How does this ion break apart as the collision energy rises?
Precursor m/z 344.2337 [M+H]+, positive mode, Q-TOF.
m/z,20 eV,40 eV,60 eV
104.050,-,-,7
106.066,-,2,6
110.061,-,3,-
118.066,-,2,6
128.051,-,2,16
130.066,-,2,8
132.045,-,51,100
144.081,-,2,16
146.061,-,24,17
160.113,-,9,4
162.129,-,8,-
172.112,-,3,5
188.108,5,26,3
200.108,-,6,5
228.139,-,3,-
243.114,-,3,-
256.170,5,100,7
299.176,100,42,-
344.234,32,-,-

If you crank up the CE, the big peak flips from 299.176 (C18H23N2O2+) to 132.045 (C8H6NO+).
{"fragments": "299.176 C18H23N2O2+; 256.170 C17H22NO+; 188.108 C12H14NO+; 146.061 C9H8NO+; 144.081 C10H10N+; 132.045 C8H6NO+; 128.051 C9H6N+", "formula": "C20H29N3O2", "smiles": "CN(C)C(=O)N1CCC(C(=O)N2CCCCCc3ccccc32)CC1"}
